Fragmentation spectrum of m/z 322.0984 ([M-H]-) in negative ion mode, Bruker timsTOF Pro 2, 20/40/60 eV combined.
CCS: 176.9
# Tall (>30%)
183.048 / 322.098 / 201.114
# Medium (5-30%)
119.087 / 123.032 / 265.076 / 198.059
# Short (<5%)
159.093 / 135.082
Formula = C13H17N5O3S
Smiles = C(CC)c1ccc(S(=O)(=O)Nc2[nH]nnc2C(=O)NC)cc1
